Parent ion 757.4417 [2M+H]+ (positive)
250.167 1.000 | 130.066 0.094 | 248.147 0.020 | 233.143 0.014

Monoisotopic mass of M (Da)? 378.2168
What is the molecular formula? C21H26N6O
Equivalents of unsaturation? 12
Any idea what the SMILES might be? CNC(=O)c1nc(C)c(C)c(N2CCC(NCc3cccc4cc[nH]c34)C2)n1
Instrument: Bruker timsTOF Pro 2
CE: 60 eV
Collision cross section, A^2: 263.6
